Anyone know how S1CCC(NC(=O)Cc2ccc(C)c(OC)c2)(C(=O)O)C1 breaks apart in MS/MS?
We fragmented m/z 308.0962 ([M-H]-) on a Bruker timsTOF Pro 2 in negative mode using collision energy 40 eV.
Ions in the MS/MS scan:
135.082 | 100 <C9H11O->; 146.029 | 50 <C5H8NO2S->; 102.039 | 46 <C4H8NS->
120.058 | 21 <C8H8O->; 161.060 | 11 <C10H9O2->; 218.118 | 7 <C13H16NO2->
121.066 | 3 <C8H9O->
